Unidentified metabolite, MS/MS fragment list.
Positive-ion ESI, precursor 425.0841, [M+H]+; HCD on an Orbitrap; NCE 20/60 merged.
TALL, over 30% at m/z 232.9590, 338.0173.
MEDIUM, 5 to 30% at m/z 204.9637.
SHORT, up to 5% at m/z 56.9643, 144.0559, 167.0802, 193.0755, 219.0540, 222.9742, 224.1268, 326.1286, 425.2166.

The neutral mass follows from [M+H]+ as 425.0841 - 1.0073 = 424.0768 Da.
Elemental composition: C22H21BrN2O2, -4.3 ppm, RDBE 13.
Working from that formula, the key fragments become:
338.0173 C18H13BrNO+, loss of morpholine (C4H9NO)
232.9590 C11H6BrO+, loss of C11H16N2O
204.9637 C10H6Br+, loss of C12H16N2O2
144.0559 C10H8O+, loss of C12H14BrN2O
Explained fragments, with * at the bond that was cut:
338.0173 *Cc1ccc(NC(=O)c2cccc3c(Br)cccc23)cc1
232.9590 *C(=O)c1cccc2c(Br)cccc12
204.9637 *c1cccc2c(Br)cccc12
Identified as c1(NC(=O)c2cccc3c(Br)cccc23)ccc(CN2CCOCC2)cc1 (molecular formula C22H21BrN2O2).
Isomeric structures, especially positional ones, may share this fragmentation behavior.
